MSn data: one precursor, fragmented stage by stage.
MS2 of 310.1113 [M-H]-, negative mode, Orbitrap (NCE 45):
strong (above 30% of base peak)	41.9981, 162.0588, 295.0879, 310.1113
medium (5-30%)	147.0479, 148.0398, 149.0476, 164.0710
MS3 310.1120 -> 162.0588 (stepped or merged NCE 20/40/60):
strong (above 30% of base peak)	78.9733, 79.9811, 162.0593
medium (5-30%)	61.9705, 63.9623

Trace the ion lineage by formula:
C15H20NO4S- -(C9H8O2)-> C6H12NO2S-
Which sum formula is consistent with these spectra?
C15H21NO4S
Structure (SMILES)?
COc1ccc(C(=O)NS(=O)(=O)C2CCCCC2)c(C)c1
